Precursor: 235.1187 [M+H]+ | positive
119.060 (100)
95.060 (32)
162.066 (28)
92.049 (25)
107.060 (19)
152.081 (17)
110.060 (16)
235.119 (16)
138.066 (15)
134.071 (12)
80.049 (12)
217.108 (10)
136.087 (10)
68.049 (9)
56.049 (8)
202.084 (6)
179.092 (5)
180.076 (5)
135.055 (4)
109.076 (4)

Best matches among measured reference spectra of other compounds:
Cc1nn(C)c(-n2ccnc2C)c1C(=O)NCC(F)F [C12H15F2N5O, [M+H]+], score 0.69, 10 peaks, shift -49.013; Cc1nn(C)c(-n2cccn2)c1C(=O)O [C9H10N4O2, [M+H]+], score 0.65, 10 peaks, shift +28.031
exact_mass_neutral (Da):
234.1117
Formula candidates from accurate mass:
C11H22OS2 (+0.9 ppm), C11H14N4O2 (-1.1 ppm), C10H18O6 (+4.6 ppm); 5 CHNOPSFCl formulas within 5 ppm
Predicted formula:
C11H14N4O2
What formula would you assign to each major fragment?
107.060 C6H7N2+; 95.060 C5H7N2+; 80.049 C5H6N+
In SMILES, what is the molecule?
CCc1nccn1-c1c(C(=O)O)c(C)nn1C
Which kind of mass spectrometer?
Orbitrap ID-X
Energy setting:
NCE 45%
